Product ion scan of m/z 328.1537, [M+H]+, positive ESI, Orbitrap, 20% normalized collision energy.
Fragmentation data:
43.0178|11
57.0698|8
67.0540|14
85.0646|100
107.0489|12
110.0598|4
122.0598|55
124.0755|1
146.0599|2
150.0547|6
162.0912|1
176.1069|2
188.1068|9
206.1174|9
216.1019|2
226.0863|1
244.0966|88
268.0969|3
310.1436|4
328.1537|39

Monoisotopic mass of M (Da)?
327.1471
What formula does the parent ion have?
C19H22NO4+
Fragment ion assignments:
244.0966 C14H14NO3+, 122.0598 C7H8NO+, 85.0646 C5H9O+
Determine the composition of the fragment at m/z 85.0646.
C5H9O+
If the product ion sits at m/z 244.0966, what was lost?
C5H8O
What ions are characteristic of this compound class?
57.0698 = butyl cation
Provide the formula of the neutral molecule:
C19H21NO4
Calc. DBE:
10
Q: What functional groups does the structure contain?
amide, benzene ring
Which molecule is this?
2-phenoxy-N-[3-(tetrahydro-2-furanylmethoxy)phenyl]acetamide
Give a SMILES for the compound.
O=C(COc1ccccc1)Nc1cccc(OCC2CCCO2)c1
